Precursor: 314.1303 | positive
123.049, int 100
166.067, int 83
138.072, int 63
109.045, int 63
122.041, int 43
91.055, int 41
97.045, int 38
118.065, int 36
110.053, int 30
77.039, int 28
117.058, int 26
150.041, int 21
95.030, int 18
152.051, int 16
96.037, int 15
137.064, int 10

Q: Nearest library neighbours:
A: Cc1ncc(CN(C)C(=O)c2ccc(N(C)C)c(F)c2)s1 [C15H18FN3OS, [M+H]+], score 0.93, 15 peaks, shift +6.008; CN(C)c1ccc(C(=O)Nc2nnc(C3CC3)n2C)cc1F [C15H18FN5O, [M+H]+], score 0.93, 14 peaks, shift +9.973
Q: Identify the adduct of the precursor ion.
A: [M+H]+
Q: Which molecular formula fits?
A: C17H16FN3O2
Q: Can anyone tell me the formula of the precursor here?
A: C17H17FN3O2+
Q: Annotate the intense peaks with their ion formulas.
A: 166.067 C9H9FNO+, 138.072 C8H9FN+, 123.049 C7H6FN+, 122.041 C7H5FN+, 109.045 C7H6F+
Q: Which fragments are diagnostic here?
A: 109.045 = fluorobenzyl, 77.039 = phenyl
Q: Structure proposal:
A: c1(N(C)C)ccc(C(=O)Nc2ccc3nc(C)oc3c2)cc1F
Q: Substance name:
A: 4-(dimethylamino)-3-fluoro-N-(2-methyl-1,3-benzoxazol-6-yl)benzamide
Q: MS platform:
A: Bruker timsTOF Pro 2
Q: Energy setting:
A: 60 eV
Q: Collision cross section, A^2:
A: 175.3
